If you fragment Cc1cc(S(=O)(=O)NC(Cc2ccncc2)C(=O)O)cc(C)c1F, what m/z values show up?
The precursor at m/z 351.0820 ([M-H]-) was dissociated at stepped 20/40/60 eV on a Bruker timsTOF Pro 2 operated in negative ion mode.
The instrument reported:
ABUNDANT: m/z 123.061	148.040	187.023	202.034	351.082
LESS ABUNDANT: m/z 104.050	138.072
LOW ABUNDANCE: m/z 78.034
CCS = 180.6
